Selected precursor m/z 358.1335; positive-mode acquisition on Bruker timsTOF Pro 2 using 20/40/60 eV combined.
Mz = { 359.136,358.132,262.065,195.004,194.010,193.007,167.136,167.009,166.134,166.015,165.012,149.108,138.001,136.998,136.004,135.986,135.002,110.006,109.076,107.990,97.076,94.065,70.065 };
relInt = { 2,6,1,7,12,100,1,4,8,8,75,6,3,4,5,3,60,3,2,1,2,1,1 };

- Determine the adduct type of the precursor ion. [M+H]+
- Neutral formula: C17H19N5O2S
- Give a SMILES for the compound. Cc1n[nH]c(C)c1C1CCCN1C(=O)Cn1cnc2sccc2c1=O
